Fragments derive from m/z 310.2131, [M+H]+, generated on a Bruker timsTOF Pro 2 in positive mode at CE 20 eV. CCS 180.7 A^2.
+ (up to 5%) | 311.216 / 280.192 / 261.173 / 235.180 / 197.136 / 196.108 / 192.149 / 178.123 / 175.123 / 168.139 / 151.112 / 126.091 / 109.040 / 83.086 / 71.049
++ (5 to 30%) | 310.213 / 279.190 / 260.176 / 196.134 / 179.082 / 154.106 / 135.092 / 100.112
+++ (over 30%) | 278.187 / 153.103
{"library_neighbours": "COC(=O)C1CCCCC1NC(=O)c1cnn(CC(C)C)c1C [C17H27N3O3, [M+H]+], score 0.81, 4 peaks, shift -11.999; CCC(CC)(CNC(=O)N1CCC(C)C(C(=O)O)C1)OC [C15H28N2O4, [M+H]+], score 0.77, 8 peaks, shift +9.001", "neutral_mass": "309.2052", "formula": "C16H27N3O3", "smiles": "CCC(CC)(CNC(=O)C1CCOC1c1ccnn1C)OC"}
